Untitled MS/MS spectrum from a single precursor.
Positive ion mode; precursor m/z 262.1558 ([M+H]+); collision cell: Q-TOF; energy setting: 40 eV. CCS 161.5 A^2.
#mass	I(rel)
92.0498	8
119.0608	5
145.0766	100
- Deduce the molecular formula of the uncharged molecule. C14H19N3O2
- Annotated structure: CC(NC(=O)CC(C)(C)O)c1nc2ccccc2[nH]1
